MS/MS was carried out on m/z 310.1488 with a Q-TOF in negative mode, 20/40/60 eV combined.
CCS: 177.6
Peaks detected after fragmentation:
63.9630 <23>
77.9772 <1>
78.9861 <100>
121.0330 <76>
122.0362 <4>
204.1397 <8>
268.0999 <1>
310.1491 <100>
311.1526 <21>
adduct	[M-H]-
formula	C16H25NO3S
smiles	CCCS(=O)(=O)CC(=O)NCC(C)(C)Cc1ccccc1
name	N-(2,2-dimethyl-3-phenylpropyl)-2-(propane-1-sulfonyl)acetamide
